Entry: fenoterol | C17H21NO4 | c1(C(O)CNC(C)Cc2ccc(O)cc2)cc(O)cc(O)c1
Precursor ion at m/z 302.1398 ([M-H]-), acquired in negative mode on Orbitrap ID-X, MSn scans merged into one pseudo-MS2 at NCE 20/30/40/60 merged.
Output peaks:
m/z 41.0030;16 C2HO- | 65.0394;6 C5H5- | 67.0186;3 C4H3O- | 69.0343;35 C4H5O- | 93.0343;39 C6H5O- | 95.0136;5 | 95.0500;20 C6H7O- | 97.0293;52 | 109.0292;4 C6H5O2- | 110.0243;2 | 111.0449;4 C6H7O2- | 113.0605;2 C6H9O2- | 121.0292;4 C7H5O2- | 137.0240;60 C7H5O3- | 138.0317;10 C7H6O3- | 139.0397;58 C7H7O3- | 168.0659;7 C8H10NO3- | 302.1386;100 C17H20NO4-.
